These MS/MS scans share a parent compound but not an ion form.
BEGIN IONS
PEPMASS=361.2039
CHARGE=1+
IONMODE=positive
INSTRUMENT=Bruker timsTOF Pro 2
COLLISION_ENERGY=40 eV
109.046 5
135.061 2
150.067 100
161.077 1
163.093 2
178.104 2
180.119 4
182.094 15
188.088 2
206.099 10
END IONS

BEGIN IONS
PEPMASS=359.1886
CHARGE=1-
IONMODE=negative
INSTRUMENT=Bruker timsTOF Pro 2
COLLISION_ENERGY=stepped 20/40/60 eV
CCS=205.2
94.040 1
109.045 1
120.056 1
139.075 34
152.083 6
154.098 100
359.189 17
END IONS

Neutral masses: 360.1966 from 361.2039 as [M+H]+; 360.1959 from 359.1886 as [M-H]-.
FORMULA: C19H25FN4O2
FRAGMENTS: from the [M+H]+ precursor, 206.099 C12H13FNO+, 182.094 C8H12N3O2+, 180.119 C11H15FN+, 109.046 C7H6F+
SMILES: C1CCC(Cc2cccc(F)c2)N1C(=O)Nc1cc(CCOC)nn1C
